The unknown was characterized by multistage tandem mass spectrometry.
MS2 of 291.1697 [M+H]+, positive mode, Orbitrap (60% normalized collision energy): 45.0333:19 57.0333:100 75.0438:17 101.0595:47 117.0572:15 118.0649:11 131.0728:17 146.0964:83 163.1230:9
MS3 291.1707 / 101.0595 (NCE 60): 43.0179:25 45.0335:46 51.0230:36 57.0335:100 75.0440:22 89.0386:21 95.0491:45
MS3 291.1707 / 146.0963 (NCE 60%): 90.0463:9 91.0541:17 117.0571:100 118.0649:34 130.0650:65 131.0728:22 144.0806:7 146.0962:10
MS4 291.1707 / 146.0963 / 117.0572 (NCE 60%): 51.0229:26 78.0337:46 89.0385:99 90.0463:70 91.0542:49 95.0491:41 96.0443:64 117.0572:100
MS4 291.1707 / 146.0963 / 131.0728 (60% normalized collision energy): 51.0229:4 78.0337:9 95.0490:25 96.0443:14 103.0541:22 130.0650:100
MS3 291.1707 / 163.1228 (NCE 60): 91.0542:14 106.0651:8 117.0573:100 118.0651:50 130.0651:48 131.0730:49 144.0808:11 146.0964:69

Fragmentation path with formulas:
C16H23N2O3+, minus C11H14N2O gives C5H9O2+
C16H23N2O3+, minus C6H11NO3 gives C10H12N+, minus C2H5 gives C8H7N+
C16H23N2O3+, minus C6H11NO3 gives C10H12N+, minus CH3 gives C9H9N+
C16H23N2O3+, minus C6H8O3 gives C10H15N2+
Q: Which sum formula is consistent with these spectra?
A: C16H22N2O3
Q: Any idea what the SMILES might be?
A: CC1OCCOC1C(=O)N1CCC(c2ccccn2)CC1
